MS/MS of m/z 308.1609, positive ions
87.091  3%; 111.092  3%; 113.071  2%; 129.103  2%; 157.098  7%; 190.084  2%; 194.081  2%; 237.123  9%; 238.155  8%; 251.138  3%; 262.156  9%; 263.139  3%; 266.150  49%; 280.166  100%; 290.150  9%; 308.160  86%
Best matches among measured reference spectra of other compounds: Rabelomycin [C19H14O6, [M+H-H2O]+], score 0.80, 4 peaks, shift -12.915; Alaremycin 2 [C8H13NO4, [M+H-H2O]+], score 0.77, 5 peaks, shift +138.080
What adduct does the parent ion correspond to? [M+H]+
Formula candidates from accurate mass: C15H21N3O4 (+1.4 ppm), C13H26NO5P (-4.0 ppm), C13H26FN3S2 (-5.2 ppm), C13H20F3N3O2 (+9.3 ppm); 21 CHNOPSFCl formulas within 10 ppm
From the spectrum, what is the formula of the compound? C15H21N3O4
Peak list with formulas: 290.150 C15H20N3O3+; 280.166 C14H22N3O3+; 266.150 C13H20N3O3+; 262.156 C14H20N3O2+; 237.123 C12H17N2O3+
RDBE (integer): 7
Compound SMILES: CC(=O)Nc1ccc(OCC(O)CN2CCNC(=O)C2)cc1
Which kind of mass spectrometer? Bruker timsTOF Pro 2
Collision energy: 20 eV
Collision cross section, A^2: 163.2
